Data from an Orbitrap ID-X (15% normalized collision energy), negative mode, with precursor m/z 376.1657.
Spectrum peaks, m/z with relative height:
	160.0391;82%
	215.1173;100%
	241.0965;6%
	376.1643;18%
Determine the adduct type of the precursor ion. [M-H]-
What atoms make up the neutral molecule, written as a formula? C22H23N3O3
Name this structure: EiM08-38448
SMILES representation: CC(C)Cn1nc(CC(=O)NCC(=O)c2ccccc2)c2ccccc2c1=O
